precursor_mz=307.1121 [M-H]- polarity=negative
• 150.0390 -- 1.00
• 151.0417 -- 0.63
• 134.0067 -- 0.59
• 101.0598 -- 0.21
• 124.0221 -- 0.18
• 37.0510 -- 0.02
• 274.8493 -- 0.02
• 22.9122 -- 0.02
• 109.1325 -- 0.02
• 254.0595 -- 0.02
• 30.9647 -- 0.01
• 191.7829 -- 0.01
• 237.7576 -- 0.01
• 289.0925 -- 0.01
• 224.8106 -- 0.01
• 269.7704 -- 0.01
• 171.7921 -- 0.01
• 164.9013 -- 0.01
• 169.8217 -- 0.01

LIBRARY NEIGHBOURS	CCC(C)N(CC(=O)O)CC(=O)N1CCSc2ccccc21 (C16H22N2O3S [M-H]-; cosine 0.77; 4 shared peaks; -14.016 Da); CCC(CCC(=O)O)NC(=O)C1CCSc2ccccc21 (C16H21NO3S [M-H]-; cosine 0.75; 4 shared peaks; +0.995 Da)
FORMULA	C15H20N2O3S
FRAGMENTS	150.0390 C8H8NS-, 134.0067 C7H4NS-, 124.0221 C6H6NS-, 101.0598 C5H9O2-
SMILES	CCCC(NCC(=O)N1CCSc2ccccc21)C(=O)O
INSTRUMENT	Bruker timsTOF Pro 2
COLLISION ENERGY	40 eV
CCS	253.2
